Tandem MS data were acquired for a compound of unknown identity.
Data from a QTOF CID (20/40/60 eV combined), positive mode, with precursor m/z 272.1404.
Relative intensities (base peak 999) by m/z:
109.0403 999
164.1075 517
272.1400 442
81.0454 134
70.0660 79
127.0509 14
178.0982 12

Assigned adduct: [M+H]+. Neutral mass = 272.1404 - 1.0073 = 271.1331 Da.
Of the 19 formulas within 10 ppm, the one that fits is C15H17N3O2 (+3.9 ppm, RDBE 9).
Annotated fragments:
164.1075 C10H14NO+, loss of C5H4N2O
109.0403 C5H5N2O+, loss of C10H13NO
81.0454 C4H5N2+, loss of C11H13NO2
70.0660 C4H8N+, loss of C11H10N2O2; pyrrolinium (proline/pyrrolidine immonium)
Substructures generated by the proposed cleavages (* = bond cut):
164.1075 *N1CCC(Oc2ccccc2)C1
109.0403 *C(=O)c1c[nH]c(C)n1
81.0454 *c1c[nH]c(C)n1
70.0660 *C1CCN(*)C1
The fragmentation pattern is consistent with Cc1nc(C(=O)N2CCC(Oc3ccccc3)C2)c[nH]1, formula C15H17N3O2.
No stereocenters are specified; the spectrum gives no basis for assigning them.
